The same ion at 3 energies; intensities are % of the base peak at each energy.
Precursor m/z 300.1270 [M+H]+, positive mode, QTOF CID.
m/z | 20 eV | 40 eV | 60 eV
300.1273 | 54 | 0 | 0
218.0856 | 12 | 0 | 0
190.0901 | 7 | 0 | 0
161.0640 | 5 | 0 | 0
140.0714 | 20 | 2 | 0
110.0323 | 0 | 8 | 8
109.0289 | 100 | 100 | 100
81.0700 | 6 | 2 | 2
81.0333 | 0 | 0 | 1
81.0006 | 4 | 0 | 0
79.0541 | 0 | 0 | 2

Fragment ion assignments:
218.0856 C9H16NO3S+; 140.0714 C7H10NO2+; 109.0289 C6H5O2+
Which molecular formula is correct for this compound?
C14H21NO4S
Structural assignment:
Cc1ccc(C(=O)N(C)C2CCCCC2S(C)(=O)=O)o1
